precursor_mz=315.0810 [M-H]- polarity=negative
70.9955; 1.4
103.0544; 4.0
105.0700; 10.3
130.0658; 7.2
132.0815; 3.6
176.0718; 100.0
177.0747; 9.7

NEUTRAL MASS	316.0882
FORMULA	C16H16N2O3S
PRECURSOR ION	C16H15N2O3S-
FRAGMENTS	176.0718 C10H10NO2-, 132.0815 C9H10N-, 130.0658 C9H8N-, 105.0700 C8H9-, 103.0544 C8H7-
SMILES	Cc1nc(CC(=O)N2Cc3ccccc3CC2C(=O)O)cs1
INSTRUMENT	Bruker timsTOF Pro 2
COLLISION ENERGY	40 eV
CCS	187.8
